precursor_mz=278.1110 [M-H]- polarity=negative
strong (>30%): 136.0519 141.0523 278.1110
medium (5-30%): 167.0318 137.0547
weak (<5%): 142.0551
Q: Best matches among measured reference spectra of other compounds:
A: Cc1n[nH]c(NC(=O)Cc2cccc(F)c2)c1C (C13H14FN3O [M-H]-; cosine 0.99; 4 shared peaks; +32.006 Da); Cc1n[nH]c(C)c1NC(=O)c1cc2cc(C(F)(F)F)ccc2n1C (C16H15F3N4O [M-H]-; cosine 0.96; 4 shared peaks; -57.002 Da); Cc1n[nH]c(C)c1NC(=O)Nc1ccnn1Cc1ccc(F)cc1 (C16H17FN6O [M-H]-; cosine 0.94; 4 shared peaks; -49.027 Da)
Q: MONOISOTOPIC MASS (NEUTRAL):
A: 279.1183
Q: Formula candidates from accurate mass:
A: C14H15F2N3O (-0.2 ppm), C12H20F2NO2P (-6.1 ppm), C12H23ClNO2P (+10.0 ppm); 20 CHNOPSFCl formulas within 10 ppm
Q: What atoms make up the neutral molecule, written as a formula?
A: C14H15F2N3O
Q: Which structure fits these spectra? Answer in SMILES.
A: Cc1n[nH]c(NC(=O)Cc2cccc(C(F)F)c2)c1C
Q: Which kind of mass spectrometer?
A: Bruker timsTOF Pro 2
Q: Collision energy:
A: 20 eV
Q: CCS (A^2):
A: 167.3
